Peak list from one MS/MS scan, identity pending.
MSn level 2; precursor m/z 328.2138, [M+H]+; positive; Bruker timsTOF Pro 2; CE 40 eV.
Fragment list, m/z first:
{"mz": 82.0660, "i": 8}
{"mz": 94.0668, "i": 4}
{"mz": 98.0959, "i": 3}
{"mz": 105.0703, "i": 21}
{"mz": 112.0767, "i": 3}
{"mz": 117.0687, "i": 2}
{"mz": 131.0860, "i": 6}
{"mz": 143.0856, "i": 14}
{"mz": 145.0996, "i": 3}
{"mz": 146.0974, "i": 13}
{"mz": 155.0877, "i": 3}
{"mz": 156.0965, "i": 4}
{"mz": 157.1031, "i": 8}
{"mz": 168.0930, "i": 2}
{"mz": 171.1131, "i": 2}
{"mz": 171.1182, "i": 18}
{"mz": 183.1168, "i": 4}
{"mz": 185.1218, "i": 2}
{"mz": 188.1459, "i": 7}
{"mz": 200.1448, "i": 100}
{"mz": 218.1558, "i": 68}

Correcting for [M+H]+, the parent compound comes out at 328.2138 - 1.0073 = 327.2065 Da.
Within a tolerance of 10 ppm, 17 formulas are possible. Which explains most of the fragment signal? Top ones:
C15H26FN5O2 -1.6 ppm, 53%
C18H25N5O +1.9 ppm, 97%
C16H30N3O2P -3.2 ppm, 50%
C11H30N5O4P +9.1 ppm, 71%
best_formula=C18H25N5O ppm_error=+1.9 rdbe=9
Which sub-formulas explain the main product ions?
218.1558 C14H20NO+, loss of C4H6N4
200.1448 C14H18N+, loss of C4H8N4O
171.1182 C13H15+, loss of C5H11N5O
157.1031 C12H13+, loss of C6H13N5O
146.0974 C10H12N+, loss of C8H14N4O
143.0856 C11H11+, loss of C7H15N5O
105.0703 C8H9+, loss of C10H17N5O
Substructures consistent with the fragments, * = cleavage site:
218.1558 *CN1CCC(O)(Cc2cccc(C)c2)CC1
200.1448 *CN1CCC(*)(Cc2cccc(C)c2)CC1
105.0703 *Cc1cccc(C)c1
ID: c1ccc(CC2(O)CCN(Cc3nnnn3C3CC3)CC2)cc1C  FORMULA: C18H25N5O
Isomers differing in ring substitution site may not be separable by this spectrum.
